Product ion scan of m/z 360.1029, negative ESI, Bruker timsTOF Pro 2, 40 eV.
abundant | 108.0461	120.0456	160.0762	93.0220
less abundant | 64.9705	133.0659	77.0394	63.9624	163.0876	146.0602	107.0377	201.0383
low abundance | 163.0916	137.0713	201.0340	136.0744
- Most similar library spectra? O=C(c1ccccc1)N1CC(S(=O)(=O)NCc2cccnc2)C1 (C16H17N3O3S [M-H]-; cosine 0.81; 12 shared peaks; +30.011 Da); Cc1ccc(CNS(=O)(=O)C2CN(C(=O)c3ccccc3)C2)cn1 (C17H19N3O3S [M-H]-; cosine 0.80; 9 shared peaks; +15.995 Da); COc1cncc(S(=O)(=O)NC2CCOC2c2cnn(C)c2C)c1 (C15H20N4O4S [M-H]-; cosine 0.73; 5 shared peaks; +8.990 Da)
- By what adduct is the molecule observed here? [M-H]-
- What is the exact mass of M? 361.1096
- Identify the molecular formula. C17H19N3O4S
- What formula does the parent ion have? C17H18N3O4S-
- Major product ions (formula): 160.0762 C10H10NO-, 120.0456 C7H6NO-, 108.0461 C6H6NO-
- Top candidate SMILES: COc1cc(CNS(=O)(=O)C2CN(C(=O)c3ccccc3)C2)ccn1
